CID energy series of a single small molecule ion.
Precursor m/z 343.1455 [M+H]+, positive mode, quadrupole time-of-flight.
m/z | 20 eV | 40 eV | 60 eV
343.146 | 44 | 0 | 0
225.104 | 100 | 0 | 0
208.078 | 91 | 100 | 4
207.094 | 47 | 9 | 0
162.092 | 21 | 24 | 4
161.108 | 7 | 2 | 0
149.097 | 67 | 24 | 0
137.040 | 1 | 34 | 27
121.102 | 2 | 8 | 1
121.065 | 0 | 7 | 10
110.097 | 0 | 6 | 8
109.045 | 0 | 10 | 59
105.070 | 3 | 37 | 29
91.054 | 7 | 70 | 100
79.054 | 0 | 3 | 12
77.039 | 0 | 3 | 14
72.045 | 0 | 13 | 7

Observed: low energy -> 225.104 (C11H14FN2O2+) base peak; high energy -> 91.054 (C7H7+) base peak.
Best-fit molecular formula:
C19H19FN2O3
Structural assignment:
O=C(Cc1ccccc1)NCCNC(=O)C1Cc2cc(F)ccc2O1
Substance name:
N-{2-[(5-fluoro-2,3-dihydro-1-benzofuran-2-yl)formamido]ethyl}-2-phenylacetamide
